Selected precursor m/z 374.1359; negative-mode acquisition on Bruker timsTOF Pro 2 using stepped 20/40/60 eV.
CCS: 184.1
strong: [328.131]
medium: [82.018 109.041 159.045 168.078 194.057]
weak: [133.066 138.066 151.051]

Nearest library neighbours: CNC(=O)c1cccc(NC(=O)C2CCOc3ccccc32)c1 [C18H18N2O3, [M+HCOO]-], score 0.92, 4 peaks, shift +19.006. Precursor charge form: [M+HCOO]-. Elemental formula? C17H19N3O4. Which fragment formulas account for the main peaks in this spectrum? 328.131 C17H18N3O4-, 194.057 C8H8N3O3-, 168.078 C7H10N3O2-, 109.041 C5H5N2O-, 82.018 C3H2N2O-. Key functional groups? amide; benzene ring; pyrazole. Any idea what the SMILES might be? O=C(Cc1ccc2c(c1)COC2)NC1COCC1Oc1cn[nH]c1. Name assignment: 2-(1,3-dihydro-2-benzofuran-5-yl)-N-[(3S,4S)-4-(1H-pyrazol-4-yloxy)oxolan-3-yl]acetamide.
